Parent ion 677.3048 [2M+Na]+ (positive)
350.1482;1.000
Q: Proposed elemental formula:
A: C18H21N3O3
Q: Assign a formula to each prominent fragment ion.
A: 350.1482 C18H21N3NaO3+
Q: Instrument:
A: Bruker timsTOF Pro 2
Q: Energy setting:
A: stepped 20/40/60 eV
Q: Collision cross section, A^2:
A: 256.1
